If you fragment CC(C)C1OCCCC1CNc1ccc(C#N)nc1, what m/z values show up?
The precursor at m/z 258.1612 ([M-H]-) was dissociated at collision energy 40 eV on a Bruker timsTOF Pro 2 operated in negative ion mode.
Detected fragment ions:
91.030[7] (C5H3N2-),
103.030[15] (C6H3N2-),
118.041[100] (C6H4N3-),
131.049[3],
132.055[4] (C7H6N3-),
258.161[7] (C15H20N3O-)
Collision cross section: 168.9
